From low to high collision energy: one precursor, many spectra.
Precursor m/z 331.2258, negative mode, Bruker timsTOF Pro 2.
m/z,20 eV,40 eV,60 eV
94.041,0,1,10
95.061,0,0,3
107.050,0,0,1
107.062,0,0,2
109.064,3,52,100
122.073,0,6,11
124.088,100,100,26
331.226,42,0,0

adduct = [M-H]-
formula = C17H28N6O
smiles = CCc1cc(NC(=O)NC(C)c2cn(C(C)(C)C)nc2C)n(C)n1
